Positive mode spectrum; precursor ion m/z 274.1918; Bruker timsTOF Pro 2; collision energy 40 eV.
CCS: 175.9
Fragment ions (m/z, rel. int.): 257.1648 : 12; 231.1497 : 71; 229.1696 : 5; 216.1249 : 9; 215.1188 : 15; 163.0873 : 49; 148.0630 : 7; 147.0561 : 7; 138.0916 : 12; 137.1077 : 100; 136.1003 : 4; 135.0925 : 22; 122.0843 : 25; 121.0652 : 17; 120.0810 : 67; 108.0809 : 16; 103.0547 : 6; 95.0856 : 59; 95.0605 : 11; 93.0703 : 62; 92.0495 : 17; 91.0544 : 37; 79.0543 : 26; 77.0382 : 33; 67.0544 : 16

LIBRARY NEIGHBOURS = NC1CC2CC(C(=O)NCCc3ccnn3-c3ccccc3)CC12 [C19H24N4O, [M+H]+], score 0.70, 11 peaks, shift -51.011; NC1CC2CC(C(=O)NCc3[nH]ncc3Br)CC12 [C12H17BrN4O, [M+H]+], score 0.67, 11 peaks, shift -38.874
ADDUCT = [M+H]+
FORMULA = C16H23N3O
FRAGMENTS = 231.1497 C14H19N2O+, 137.1077 C8H13N2+, 120.0810 C8H10N+, 95.0856 C7H11+, 93.0703 C7H9+
SMILES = n1cc(NC(=O)C2CC3CC(N)C3C2)ccc1C(C)C
